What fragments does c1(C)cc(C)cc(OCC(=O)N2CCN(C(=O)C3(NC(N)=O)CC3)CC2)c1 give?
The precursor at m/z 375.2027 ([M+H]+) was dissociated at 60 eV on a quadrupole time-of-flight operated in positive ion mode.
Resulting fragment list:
79.055 ... 131 "C6H7+", 85.076 ... 131 "C4H9N2+", 99.056 ... 584 "C4H7N2O+", 99.092 ... 285 "C5H11N2+", 103.055 ... 152 "C8H7+", 105.070 ... 1000 "C8H9+", 107.086 ... 136 "C8H11+", 135.081 ... 593 "C9H11O+"
Ion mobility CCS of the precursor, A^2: 179.5
